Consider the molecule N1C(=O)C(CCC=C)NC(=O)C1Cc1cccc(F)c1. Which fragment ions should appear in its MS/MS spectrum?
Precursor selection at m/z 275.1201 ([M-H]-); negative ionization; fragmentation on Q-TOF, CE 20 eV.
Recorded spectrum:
peaks <- data.frame(mz = c(99.019, 111.020, 121.045, 164.051, 165.066, 166.074, 176.051, 220.066, 221.072, 257.108, 275.120),
  relInt = c(44, 520, 47, 95, 187, 901, 48, 527, 397, 90, 1000))
